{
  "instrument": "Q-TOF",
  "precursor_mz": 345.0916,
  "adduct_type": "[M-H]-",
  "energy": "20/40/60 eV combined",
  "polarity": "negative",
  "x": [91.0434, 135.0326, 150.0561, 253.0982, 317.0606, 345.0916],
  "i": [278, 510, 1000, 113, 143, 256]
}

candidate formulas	C17H18N2O4S (+0.4 ppm), C12H21F3N2O2S2 (-2.2 ppm), C18H19FN2S2 (+4.4 ppm), C15H21ClFN2O2P (-7.1 ppm); 92 CHNOPSFCl formulas within 10 ppm
formula	C17H18N2O4S
precursor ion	C17H17N2O4S-
neutral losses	C2H4 (ethylene) to 317.0606
smiles	COC(=O)c1ccc(S(=O)(=O)NC2(c3ccccc3)CCC2)cn1
